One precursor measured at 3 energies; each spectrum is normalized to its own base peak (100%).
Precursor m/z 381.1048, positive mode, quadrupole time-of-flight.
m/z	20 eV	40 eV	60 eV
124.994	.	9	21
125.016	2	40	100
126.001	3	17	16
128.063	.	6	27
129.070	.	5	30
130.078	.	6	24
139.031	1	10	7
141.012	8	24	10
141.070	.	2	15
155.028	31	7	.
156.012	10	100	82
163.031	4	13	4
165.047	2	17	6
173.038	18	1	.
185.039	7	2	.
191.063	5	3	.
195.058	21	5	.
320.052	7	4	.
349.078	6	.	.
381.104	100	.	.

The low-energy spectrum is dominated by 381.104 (C18H22ClN2O3S+), the high-energy spectrum by 125.016 (C7H6Cl+).
{"adduct": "[M+H]+", "fragments": "195.058 C11H12ClO+, 165.047 C10H10Cl+, 163.031 C10H8Cl+, 156.012 C6H6NO2S+, 155.028 C6H7N2OS+, 141.070 C11H9+, 141.012 C5H5N2OS+, 130.078 C10H10+", "formula": "C18H21ClN2O3S", "smiles": "N(CC1(c2cccc(Cl)c2)CCOCC1)C(=O)c1csc(COC)n1"}
